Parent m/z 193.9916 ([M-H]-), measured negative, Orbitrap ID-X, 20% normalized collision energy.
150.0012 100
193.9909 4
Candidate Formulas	C6H7F2NS2 (+0.4 ppm), C8H5NO3S (-0.7 ppm), C5H3F2NO5 (+4.9 ppm)
Formula	C8H5NO3S
Fragments	150.0012 C7H4NOS-
Neutral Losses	CO2 (carbon dioxide) to 150.0012
Groups	carboxylic acid; pyridine; thiophene
Name	7-oxo-6H,7H-thieno[2,3-c]pyridine-5-carboxylic acid
Smiles	O=C(O)c1cc2ccsc2c(=O)[nH]1
